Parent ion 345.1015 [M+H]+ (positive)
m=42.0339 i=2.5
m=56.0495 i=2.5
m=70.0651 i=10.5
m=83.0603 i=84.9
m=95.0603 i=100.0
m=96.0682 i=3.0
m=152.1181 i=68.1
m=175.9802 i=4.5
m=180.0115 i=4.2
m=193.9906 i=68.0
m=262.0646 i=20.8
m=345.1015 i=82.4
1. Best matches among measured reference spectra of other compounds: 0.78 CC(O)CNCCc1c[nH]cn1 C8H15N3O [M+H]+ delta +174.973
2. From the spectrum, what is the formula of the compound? C16H16N4O3S
3. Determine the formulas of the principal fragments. 193.9906 C8H4NO3S+; 152.1181 C8H14N3+; 95.0603 C5H7N2+; 83.0603 C4H7N2+; 70.0651 C4H8N+
4. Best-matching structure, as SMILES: Cn1nccc1CN(C(=O)c1cc2scc(C(=O)O)c2[nH]1)C1CC1
5. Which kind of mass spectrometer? Orbitrap ID-X
6. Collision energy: NCE 15/20/60 merged
